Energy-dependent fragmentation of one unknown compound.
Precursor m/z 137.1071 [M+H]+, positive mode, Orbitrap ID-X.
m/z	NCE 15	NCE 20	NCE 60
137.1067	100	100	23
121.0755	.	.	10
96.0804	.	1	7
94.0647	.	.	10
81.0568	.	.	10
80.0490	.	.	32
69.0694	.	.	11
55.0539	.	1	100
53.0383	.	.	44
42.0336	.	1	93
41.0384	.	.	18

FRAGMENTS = 121.0755 C7H9N2+
FORMULA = C8H12N2
CLASS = Organoheterocyclic compounds > Diazines > Pyrazines
SMILES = Cc1nc(C)c(C)nc1C
NAME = 2,3,5,6-Tetramethylpyrazine
REPORTED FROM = Ephedra sinica, Ligusticum striatum, Ligusticum sinense
